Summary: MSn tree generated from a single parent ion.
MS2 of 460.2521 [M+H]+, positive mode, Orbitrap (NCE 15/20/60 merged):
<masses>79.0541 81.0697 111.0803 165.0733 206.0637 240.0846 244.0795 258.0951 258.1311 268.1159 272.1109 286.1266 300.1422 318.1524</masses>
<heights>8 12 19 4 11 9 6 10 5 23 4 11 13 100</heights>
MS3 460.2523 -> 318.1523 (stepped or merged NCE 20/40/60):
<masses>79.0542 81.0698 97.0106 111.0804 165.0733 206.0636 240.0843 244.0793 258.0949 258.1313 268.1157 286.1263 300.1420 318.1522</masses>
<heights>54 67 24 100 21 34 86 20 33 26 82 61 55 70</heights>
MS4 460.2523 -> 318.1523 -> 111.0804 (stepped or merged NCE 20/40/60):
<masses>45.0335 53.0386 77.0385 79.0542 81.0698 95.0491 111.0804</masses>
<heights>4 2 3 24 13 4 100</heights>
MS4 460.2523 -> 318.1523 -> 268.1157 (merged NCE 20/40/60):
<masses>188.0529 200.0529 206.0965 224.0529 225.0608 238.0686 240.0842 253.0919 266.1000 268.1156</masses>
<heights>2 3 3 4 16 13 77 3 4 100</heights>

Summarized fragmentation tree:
C26H38NO4S+ -(C8H14O2)-> C18H24NO2S+ -(C11H13NOS)-> C7H11O+
C26H38NO4S+ -(C8H14O2)-> C18H24NO2S+ -(CH6O2)-> C17H18NS+
1. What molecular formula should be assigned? C26H37NO4S
2. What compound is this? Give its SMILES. COC1CCC(N(C(=O)C2CCC(C)CC2)c2cc(C3=CCCCC3)sc2C(=O)O)CC1
